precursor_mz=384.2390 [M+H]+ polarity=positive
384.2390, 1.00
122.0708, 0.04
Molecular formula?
C21H29N5O2
Chemical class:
Piperazines
Compound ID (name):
Tandospirone
Enter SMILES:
O=C1C2C3CCC(C3)C2C(=O)N1CCCCN1CCN(c2ncccn2)CC1
Instrument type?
Orbitrap ID-X
Which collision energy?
20% (normalized)
